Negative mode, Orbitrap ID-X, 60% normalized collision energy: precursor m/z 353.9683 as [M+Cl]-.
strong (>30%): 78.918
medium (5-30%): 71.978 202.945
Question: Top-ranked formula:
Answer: C10H14BrN3O2S
Question: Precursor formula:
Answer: C10H14BrClN3O2S-
Question: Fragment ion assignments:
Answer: 202.945 C5H4BrN2O2-; 78.918 Br-; 71.978 CN2S-
Question: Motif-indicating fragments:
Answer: 78.918 = bromide
Question: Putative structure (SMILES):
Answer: CC(C)CNC(=S)NNC(=O)c1ccc(Br)o1
